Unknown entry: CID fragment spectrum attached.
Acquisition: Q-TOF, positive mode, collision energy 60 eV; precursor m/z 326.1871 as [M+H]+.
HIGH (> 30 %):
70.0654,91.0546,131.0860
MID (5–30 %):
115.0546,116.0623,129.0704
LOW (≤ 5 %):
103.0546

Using [M+H]+, the arithmetic 326.1871 - 1.0073 gives 325.1798 Da for M.
28 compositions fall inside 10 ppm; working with C19H23N3O2 (+2.4 ppm; RDBE 10).
Formulas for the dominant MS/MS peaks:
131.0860 C10H11+, loss of C9H13N3O2
129.0704 C10H9+, loss of C9H15N3O2
116.0623 C9H8+, loss of C10H16N3O2
115.0546 C9H7+, loss of C10H17N3O2
91.0546 C7H7+, loss of C12H17N3O2; benzyl/tropylium
70.0654 C4H8N+, loss of C15H16N2O2; pyrrolinium (proline/pyrrolidine immonium)
Structural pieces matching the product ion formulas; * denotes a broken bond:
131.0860 *C1CCCc2ccccc21
129.0704 *C1CCCc2ccccc21
116.0623 *CCCc1ccccc1*
115.0546 *CCCc1ccccc1*
All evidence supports C19H23N3O2 with the connectivity Cc1nc(C2CCCN2C(=O)CC2CCCc3ccccc32)no1.
